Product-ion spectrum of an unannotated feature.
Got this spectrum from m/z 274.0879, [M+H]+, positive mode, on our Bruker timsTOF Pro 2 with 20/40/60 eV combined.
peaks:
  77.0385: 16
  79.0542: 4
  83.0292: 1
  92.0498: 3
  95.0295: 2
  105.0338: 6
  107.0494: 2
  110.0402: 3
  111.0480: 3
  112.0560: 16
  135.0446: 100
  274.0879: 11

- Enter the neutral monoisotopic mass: 273.0801
- Calculated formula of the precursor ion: C15H13FNO3+
- Annotate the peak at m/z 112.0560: C6H7FN+
- The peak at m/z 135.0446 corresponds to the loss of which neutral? C7H6FNO
- Give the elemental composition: C15H12FNO3
- Elucidated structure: O=C(Cc1ccc2c(c1)OCO2)Nc1ccccc1F
- Name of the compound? 2-(1,3-dioxaindan-5-yl)-N-(2-fluorophenyl)acetamide
